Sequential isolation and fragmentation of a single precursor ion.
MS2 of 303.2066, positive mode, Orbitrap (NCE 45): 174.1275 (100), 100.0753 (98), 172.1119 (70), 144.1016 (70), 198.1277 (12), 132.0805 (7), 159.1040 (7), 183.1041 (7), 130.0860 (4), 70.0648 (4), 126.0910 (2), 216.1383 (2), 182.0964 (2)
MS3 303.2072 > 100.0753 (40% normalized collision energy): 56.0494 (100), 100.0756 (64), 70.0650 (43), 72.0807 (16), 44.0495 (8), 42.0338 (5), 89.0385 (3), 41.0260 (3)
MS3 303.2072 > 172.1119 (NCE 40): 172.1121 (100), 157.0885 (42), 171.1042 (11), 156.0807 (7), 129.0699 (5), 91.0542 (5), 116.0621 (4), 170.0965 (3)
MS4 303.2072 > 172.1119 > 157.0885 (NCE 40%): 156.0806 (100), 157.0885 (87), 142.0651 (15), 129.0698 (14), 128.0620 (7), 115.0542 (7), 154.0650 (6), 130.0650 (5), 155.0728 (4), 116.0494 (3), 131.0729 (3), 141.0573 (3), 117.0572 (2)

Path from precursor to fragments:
C18H27N2O2+ -(C13H17NO)-> C5H10NO+
C18H27N2O2+ -(C6H13NO2)-> C12H14N+ -(CH3)-> C11H11N+
Question: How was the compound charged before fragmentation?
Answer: [M+H]+
Question: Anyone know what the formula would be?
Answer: C18H26N2O2
Question: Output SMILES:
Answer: Cc1ccc2c(c1)c(C)c(C)n2CC(O)CN1CCOCC1
Question: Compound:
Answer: 1-(4-morpholinyl)-3-(2,3,5-trimethyl-1H-indol-1-yl)-2-propanol
